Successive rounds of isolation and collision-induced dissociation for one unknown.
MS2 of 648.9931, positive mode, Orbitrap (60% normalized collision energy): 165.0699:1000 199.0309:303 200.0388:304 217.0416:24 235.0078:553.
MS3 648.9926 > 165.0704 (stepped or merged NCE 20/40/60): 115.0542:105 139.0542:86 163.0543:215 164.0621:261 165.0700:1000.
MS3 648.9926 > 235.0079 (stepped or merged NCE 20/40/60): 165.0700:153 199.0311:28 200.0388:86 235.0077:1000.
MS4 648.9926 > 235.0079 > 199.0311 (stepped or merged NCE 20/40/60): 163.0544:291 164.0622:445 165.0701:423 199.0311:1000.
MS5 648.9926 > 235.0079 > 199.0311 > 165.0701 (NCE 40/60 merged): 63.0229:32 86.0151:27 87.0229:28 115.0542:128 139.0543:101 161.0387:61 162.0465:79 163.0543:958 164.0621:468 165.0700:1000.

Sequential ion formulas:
C31H23Cl6N2O+ -(C18H14Cl6N2O)-> C13H9+
C31H23Cl6N2O+ -(C18H14Cl4N2O)-> C13H9Cl2+ -(ClH)-> C13H8Cl+
What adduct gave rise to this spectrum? [M]+
Empirical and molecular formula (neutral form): C31H23Cl6N2O+
Chemical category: Diphenylmethanes
What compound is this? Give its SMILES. Clc1ccc(C(c2ccc(Cl)cc2)n2cc[n+](CC(OCc3ccc(Cl)cc3Cl)c3ccc(Cl)cc3Cl)c2)cc1
So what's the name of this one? Calmidazolium
